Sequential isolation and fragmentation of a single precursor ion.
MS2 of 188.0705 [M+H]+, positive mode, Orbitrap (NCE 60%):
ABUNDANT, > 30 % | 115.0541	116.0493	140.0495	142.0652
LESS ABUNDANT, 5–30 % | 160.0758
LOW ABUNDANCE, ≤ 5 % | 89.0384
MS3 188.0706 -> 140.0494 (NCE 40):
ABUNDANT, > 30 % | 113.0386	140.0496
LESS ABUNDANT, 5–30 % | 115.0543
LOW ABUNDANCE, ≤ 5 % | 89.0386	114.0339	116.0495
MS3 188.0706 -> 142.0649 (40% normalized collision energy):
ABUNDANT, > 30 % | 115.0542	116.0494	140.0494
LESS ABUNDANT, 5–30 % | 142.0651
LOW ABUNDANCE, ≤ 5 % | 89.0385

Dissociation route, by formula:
C11H10NO2+ -(CH4O2)-> C10H6N+
C11H10NO2+ -(CH2O2)-> C10H8N+
Give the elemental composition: C11H9NO2
Q: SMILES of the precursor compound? C(=O)(O)c1cc(C)c2ccccc2n1
